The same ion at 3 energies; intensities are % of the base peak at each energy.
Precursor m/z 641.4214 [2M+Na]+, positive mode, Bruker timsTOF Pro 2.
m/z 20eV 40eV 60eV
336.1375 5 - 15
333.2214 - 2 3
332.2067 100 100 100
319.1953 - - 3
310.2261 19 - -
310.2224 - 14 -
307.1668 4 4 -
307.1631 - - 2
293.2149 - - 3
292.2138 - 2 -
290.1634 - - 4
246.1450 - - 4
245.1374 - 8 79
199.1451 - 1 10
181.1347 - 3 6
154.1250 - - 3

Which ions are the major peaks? 332.2067 C15H27N5NaO2+, 245.1374 C11H18N4NaO+
Molecular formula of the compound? C15H27N5O2
Identify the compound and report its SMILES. c1nc(CN2CCCC(O)(CC(=O)N(C)C)C2)n(C(C)C)n1
